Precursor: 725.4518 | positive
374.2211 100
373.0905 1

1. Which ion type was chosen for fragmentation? [2M+Na]+
2. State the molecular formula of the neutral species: C22H29N3O
3. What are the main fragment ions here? 374.2211 C22H29N3NaO+
4. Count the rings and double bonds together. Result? 10
5. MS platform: Bruker timsTOF Pro 2
6. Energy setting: 40 eV
7. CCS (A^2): 273.2
